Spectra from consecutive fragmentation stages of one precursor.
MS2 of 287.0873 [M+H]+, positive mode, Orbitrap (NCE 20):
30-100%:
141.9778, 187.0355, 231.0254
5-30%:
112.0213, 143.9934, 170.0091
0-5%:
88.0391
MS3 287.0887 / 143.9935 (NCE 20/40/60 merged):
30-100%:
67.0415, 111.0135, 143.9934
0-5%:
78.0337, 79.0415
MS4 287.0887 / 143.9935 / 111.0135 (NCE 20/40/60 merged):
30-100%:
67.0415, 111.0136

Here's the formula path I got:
C12H19N2O2S2+, minus C7H13NO2 gives C5H6NS2+, minus HS gives C5H5NS+
Molecular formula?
C12H18N2O2S2
2D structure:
CC(C)(C)OC(=O)NCCSSc1ccccn1
